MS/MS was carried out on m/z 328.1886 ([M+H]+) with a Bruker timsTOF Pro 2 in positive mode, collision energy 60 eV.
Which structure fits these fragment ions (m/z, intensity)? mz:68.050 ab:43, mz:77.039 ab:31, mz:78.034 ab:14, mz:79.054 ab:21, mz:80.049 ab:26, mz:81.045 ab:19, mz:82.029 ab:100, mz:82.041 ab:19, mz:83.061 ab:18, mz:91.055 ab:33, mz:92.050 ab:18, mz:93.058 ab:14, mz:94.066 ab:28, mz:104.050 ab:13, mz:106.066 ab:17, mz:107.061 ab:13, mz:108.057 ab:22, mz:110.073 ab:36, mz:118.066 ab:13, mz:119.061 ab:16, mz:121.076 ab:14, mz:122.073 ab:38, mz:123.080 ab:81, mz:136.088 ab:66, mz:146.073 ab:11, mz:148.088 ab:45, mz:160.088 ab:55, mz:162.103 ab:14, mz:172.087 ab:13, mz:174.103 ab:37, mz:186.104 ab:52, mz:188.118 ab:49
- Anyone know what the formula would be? C16H21N7O
- Give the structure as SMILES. Cn1nncc1C(=O)N1CC(c2nc(C3CC3)n[nH]2)C(C2CC2)C1
